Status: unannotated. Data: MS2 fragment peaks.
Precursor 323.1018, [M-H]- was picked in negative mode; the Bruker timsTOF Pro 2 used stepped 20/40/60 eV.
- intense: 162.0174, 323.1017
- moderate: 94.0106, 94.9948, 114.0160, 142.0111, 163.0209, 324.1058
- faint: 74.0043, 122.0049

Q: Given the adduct [M-H]-, what is the neutral mass? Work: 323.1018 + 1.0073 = 324.1091 Da.
Formula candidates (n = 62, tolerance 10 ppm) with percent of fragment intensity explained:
C11H13FN8O3 -1.2 ppm, 94%
C16H15F3N2O2 +1.6 ppm, 94%
C13H16F4N2O3 -1.9 ppm, 94%
C19H14F2N2O +5.1 ppm, 91%
C16H18F2N2OS -5.3 ppm, 94%
Candidates C16H15F3N2O2 and C11H13FN8O3 explain the spectrum equally; C16H15F3N2O2 is correct (+1.6 ppm, RDBE 9).
Consistent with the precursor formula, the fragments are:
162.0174 C6H3F3NO-, loss of C10H11NO
142.0111 C6H2F2NO-, loss of C10H12FNO
114.0160 C5H2F2N-, loss of C11H12FNO2
Conclusion: N-[(2-ethylphenyl)methyl]-6-oxo-5-(trifluoromethyl)-1,6-dihydropyridine-2-carboxamide, C16H15F3N2O2, CCc1ccccc1CNC(=O)c1ccc(C(F)(F)F)c(=O)[nH]1.
